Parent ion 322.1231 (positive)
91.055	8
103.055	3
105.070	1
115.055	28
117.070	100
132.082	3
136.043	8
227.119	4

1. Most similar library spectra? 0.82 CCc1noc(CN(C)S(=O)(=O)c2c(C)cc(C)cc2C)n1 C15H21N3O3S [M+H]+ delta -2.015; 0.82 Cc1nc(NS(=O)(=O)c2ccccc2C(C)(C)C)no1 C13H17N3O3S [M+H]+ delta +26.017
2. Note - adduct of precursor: [M+H]+
3. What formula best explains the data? C15H19N3O3S
4. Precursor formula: C15H20N3O3S+
5. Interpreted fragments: 227.119 C14H15N2O+, 136.043 C4H10NO2S+, 117.070 C9H9+, 115.055 C9H7+, 91.055 C7H7+
6. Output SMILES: CC(C)(NS(C)(=O)=O)c1noc(C2(c3ccccc3)CC2)n1
7. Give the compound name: N-{2-[5-(1-phenylcyclopropyl)-1,2,4-oxadiazol-3-yl]propan-2-yl}methanesulfonamide
8. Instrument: Bruker timsTOF Pro 2
9. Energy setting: 40 eV
10. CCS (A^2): 170.4
